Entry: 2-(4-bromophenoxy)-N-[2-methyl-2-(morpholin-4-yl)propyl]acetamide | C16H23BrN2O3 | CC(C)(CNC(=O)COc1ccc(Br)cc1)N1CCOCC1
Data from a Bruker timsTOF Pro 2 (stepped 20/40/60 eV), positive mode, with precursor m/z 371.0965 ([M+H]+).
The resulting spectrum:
371.096 : 100 [C16H24BrN2O3+]
284.028 : 75 [C12H15BrNO2+]
184.959 : 60 [C7H6BrO+]
88.076 : 58 [C4H10NO+]
154.950 : 38 [C6H4Br+]
84.081 : 37 [C5H10N+]
78.047 : 21 [C6H6+]
156.965 : 13 [C6H6Br+]
77.039 : 11 [C6H5+]
113.084 : 11 [C6H11NO+]
106.042 : 8 [C7H6O+]
98.060 : 8 [C5H8NO+]
